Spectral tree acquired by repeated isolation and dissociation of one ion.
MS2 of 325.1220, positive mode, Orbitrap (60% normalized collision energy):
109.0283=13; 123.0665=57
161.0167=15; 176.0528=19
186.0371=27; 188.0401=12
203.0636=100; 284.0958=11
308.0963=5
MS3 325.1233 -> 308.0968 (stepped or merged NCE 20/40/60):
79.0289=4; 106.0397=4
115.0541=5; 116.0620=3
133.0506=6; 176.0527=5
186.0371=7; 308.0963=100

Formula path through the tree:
C16H17N6S+ -(H3N)-> C16H14N5S+
Adduct: [M+H]+
Formula: C16H16N6S
Smiles: Cc1nn(-c2ncnc3sc4c(c23)CCCCC4)c(N)c1C#N
